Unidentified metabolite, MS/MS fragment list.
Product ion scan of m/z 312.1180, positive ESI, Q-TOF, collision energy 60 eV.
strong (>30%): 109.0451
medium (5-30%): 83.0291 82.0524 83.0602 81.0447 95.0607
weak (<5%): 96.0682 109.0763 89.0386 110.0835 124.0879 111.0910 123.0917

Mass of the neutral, [M+H]+ basis: 312.1180 - 1.0073 = 311.1107 Da
Of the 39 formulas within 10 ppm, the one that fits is C14H18FN3O2S (+1.1 ppm, RDBE 7).
Fragments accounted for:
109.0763 C6H9N2+, loss of C8H10FNO2S
109.0451 C7H6F+, loss of C7H13N3O2S; fluorobenzyl
96.0682 C5H8N2+, loss of C9H11FNO2S
95.0607 C5H7N2+, loss of C9H12FNO2S
83.0602 C4H7N2+, loss of C10H12FNO2S
82.0524 C4H6N2+, loss of C10H13FNO2S
81.0447 C4H5N2+, loss of C10H14FNO2S
Structure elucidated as Cc1ccc(F)cc1S(=O)(=O)NCCCn1ccnc1C; its formula is C14H18FN3O2S.
